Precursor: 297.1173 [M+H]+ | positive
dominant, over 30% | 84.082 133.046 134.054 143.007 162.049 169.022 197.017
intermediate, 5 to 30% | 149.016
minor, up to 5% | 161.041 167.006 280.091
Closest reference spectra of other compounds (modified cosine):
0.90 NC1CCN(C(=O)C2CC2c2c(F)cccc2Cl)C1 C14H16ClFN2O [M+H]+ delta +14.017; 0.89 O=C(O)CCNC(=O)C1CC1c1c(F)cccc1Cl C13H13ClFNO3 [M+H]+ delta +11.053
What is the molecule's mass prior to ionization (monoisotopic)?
296.1092
Suggest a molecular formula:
C15H18ClFN2O
Any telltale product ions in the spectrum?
84.082 = tetrahydropyridinium (piperidine type)
Moieties:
amide; primary amine; benzene ring; piperidine; aryl fluoride; aryl chloride
What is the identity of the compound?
1-[2-(2-chloro-6-fluorophenyl)cyclopropanecarbonyl]piperidin-3-amine
Which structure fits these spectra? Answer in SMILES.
c1(F)cccc(Cl)c1C1CC1C(=O)N1CCCC(N)C1
Which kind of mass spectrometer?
Bruker timsTOF Pro 2
Collision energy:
40 eV
Collision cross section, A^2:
169.7
